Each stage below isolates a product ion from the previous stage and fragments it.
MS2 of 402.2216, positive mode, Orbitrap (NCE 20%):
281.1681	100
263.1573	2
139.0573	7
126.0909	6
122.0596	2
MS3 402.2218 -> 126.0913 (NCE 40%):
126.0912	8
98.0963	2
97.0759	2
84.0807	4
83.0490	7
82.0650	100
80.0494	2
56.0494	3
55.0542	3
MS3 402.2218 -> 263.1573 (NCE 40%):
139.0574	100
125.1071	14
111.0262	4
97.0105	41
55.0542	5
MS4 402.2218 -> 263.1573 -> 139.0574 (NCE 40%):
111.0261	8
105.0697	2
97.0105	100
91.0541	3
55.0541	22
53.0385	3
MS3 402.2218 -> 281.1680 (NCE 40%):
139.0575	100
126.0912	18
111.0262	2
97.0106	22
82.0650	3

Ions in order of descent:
C22H32N3O2S+ -(C15H20N2OS)-> C7H12NO+
C22H32N3O2S+ -(C7H9NO2)-> C15H23N2S+ -(C7H12N2)-> C8H11S+
C22H32N3O2S+ -(C7H7NO)-> C15H25N2OS+
{"adduct": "[M+H]+", "formula": "C22H31N3O2S", "name": "2-[1-(3,5-DIMETHYL-1H-PYRROLE-2-CARBONYL)PIPERIDIN-4-YL]-N-[2-METHYL-1-(THIOPHEN-2-YL)PROPYL]ACETAMIDE", "smiles": "Cc1cc(C)c(C(=O)N2CCC(CC(=O)NC(c3cccs3)C(C)C)CC2)[nH]1"}
